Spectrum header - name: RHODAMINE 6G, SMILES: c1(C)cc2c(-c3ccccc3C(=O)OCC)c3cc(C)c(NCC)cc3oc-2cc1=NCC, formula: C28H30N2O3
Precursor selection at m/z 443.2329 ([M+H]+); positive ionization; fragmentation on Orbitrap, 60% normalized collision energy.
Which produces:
strong (>30%): 386.1637 [C24H22N2O3+] 415.2030 [C26H27N2O3+]
medium (5-30%): 341.1662 [C23H21N2O+]
